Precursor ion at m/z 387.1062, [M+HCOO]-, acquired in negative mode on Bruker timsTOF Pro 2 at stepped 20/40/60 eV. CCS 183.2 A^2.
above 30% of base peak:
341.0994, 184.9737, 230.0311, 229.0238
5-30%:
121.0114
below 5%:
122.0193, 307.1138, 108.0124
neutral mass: 342.1072
candidate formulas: C12H15FN6O5 (-2.3 ppm), C15H22N2O3S2 (+2.4 ppm), C10H23ClN6OS2 (+4.9 ppm), C9H16F2N6O6 (-5.7 ppm); 84 CHNOPSFCl formulas within 10 ppm
formula: C15H22N2O3S2
precursor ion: C16H23N2O5S2-
neutral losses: CH2O2 (formic acid from the adduct) to 341.0994
groups: amide, sulfonamide, thioether, benzene ring
smiles: CC(SCc1cccc(S(=O)(=O)N(C)C)c1)C(=O)NC1CC1
name: N-cyclopropyl-2-({[3-(dimethylsulfamoyl)phenyl]methyl}sulfanyl)propanamide
